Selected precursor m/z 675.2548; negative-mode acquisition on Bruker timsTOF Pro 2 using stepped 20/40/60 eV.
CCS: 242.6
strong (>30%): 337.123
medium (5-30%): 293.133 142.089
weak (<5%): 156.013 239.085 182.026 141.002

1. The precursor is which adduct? [2M-H]-
2. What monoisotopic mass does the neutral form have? 338.1300
3. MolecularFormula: C16H22N2O4S
4. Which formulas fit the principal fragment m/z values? 293.133 C15H21N2O2S-, 156.013 C6H6NO2S-, 142.089 C7H12NO2-
5. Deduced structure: O=C(O)C1(CN2CCCN(S(=O)(=O)c3ccccc3)CC2)CC1
